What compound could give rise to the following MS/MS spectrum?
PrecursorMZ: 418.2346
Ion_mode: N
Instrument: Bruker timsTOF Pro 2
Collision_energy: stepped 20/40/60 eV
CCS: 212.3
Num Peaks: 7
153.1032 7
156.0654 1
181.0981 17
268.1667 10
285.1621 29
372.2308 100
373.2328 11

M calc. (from [M+HCOO]-): 418.2346 - 44.9982 = 373.2364 Da
Accurate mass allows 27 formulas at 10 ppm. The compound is C21H31N3O3 (-0.4 ppm, 8 rings plus double bonds).
What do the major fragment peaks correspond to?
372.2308 C21H30N3O3-, loss of formic acid from the adduct (CH2O2)
285.1621 C17H21N2O2-, loss of C5H11NO3
268.1667 C13H22N3O3-, loss of C9H10O2
181.0981 C9H13N2O2-, loss of C13H19NO3
153.1032 C8H13N2O-, loss of C14H19NO4
Fragments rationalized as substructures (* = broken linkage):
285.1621 *C(=O)CC(*)C(=O)NC1CCN(CCc2ccccc2)CC1
268.1667 *N1CCC(NC(=O)C2CC(=O)N(CCOC)C2)CC1
153.1032 *CCN1CCC(NC(*)=O)CC1
The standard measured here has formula C21H31N3O3 and structure c1cccc(CCN2CCC(NC(=O)C3CC(=O)N(CCOC)C3)CC2)c1.
